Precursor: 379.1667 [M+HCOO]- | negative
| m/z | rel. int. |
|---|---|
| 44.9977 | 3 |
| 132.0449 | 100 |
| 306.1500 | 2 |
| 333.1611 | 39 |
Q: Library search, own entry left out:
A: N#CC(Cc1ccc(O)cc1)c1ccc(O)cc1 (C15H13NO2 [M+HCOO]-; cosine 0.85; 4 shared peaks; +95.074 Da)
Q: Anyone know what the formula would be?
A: C21H22N2O2
Q: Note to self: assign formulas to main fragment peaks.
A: 333.1611 C21H21N2O2-; 132.0449 C8H6NO-
Q: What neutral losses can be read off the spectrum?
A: CH2O2 (formic acid from the adduct) to 333.1611
Q: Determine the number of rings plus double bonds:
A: 12
Q: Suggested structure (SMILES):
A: N#CCc1ccc(OCc2cccc(NC(=O)C3CCCC3)c2)cc1
Q: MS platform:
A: Orbitrap ID-X
Q: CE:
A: 15% (normalized)
